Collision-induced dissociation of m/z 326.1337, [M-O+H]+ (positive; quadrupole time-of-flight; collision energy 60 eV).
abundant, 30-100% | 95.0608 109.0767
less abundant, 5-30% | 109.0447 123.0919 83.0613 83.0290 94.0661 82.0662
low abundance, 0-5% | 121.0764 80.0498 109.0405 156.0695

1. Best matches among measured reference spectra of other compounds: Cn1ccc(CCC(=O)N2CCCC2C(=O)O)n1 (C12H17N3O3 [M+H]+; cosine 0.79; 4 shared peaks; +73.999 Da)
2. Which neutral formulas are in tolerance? C15H20FN3O3S (+1.2 ppm), C12H21F2N3O4S (-2.2 ppm), C15H23N3O2S2 (-5.4 ppm), C12H24NO8P (-7.7 ppm); 62 CHNOPSFCl formulas within 10 ppm
3. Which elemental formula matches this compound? C15H20FN3O3S
4. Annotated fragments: 123.0919 C7H11N2+, 121.0764 C7H9N2+, 109.0447 C7H6F+, 95.0608 C5H7N2+, 83.0613 C4H7N2+
5. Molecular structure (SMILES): Cc1cccc(F)c1S(=O)(=O)NCC(CO)Cc1cnn(C)c1
